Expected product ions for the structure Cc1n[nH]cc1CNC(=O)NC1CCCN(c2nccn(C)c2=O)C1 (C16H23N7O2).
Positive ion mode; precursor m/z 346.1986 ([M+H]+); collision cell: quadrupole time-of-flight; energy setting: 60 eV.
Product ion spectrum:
# big peaks
164.0824	192.1140
# mid-size peaks
95.0609	111.0556	126.0658	137.0711	138.0666	150.0662
# small peaks
80.0502	83.0607	107.0609	109.0402	121.0756	122.0609	123.0558	125.0587	136.0516	136.0873	148.0629	149.0589
Collision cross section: 179.7
